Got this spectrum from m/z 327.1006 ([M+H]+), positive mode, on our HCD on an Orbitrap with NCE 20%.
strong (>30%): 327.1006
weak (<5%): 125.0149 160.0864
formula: C17H15ClN4O
smiles: O=C(NCc1ccc(Cl)cc1)c1ccc2nc(C3CC3)cn2n1
